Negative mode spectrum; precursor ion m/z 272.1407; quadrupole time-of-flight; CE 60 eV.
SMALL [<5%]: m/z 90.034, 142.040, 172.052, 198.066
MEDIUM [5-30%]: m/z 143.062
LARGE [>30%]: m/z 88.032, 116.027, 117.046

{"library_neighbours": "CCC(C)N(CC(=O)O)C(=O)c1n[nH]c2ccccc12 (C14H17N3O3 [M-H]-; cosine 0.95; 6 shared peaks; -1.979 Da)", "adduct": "[M-H]-", "neutral_mass": "273.1477", "candidate_formulas": "C7H21ClFN7O (-0.1 ppm), C15H19N3O2 (+0.9 ppm), C13H24NO3P (-5.1 ppm); 13 CHNOPSFCl formulas within 10 ppm", "formula": "C15H19N3O2", "smiles": "CCOC1CCCN(C(=O)c2n[nH]c3ccccc23)C1"}
